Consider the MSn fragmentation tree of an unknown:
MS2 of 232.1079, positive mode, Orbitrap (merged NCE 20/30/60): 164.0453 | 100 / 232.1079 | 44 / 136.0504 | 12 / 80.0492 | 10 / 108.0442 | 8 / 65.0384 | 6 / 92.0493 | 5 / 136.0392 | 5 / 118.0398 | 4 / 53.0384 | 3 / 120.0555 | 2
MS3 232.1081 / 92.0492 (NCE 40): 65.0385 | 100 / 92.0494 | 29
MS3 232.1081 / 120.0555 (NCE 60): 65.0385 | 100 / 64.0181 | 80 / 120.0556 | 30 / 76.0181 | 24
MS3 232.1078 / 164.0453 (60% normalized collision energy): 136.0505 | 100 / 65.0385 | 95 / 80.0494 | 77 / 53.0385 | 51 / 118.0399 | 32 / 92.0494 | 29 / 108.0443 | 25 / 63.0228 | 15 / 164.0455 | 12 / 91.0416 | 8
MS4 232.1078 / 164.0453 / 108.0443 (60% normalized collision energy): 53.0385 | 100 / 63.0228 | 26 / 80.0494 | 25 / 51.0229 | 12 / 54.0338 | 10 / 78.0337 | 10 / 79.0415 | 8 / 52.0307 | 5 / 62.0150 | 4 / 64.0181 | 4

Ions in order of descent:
C12H14N3O2+, minus C6H8O2 gives C6H6N3+
C12H14N3O2+, minus C5H8 gives C7H6N3O2+, minus CN2O gives C6H6NO+
Adduct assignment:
[M+H]+
What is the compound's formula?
C12H13N3O2
Annotated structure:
O=C(O)c1cnc2c(cnn2C2CCCC2)c1
